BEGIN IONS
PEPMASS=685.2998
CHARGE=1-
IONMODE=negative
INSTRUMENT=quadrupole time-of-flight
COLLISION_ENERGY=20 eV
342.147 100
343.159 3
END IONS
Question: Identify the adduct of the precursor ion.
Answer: [2M-H]-
Question: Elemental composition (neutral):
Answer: C18H21N3O4
